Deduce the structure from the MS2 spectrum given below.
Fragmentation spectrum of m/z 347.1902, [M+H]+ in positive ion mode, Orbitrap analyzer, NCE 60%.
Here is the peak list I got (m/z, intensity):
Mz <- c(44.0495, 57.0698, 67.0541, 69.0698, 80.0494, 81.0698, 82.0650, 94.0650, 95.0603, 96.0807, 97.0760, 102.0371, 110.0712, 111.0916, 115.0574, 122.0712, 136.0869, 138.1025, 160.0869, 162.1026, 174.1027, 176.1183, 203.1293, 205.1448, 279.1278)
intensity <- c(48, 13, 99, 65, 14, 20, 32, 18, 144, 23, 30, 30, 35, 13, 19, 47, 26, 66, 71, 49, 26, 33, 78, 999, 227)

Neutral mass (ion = [M+H]+): 347.1902 - 1.0073 = 346.1829 Da.
21 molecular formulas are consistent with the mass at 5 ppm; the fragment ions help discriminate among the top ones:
C18H26N4OS +0.6 ppm, 100%
C15H27FN4O2S -2.7 ppm, 82%
C13H21F3N8 -3.5 ppm, 98%
Flag: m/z 102.0371 has no C13H21F3N8-derived formula; C18H26N4OS gives C4H8NS+.
Highest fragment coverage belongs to C18H26N4OS, which deviates by +0.6 ppm and has RDBE 8.
Fragment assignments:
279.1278 C13H19N4OS+, loss of C5H8
205.1448 C11H17N4+, loss of C7H10OS
203.1293 C11H15N4+, loss of C7H12OS
160.0869 C9H10N3+, loss of C9H17NOS
138.1025 C7H12N3+, loss of C11H15NOS
95.0603 C5H7N2+, loss of C13H20N2OS
67.0541 C5H7+, loss of C13H20N4OS
Substructures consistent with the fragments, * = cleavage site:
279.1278 *SCC(=O)N1CC2CN(c3ccc(C)nn3)CC2C1
205.1448 *N1CC2CN(c3ccc(C)nn3)CC2C1
203.1293 *N1CC2CN(c3ccc(C)nn3)CC2C1
160.0869 *C1CN(c2ccc(C)nn2)CC1*
Output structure Cc1ccc(N2CC3CN(C(=O)CSC4CCCC4)CC3C2)nn1, formula C18H26N4OS.
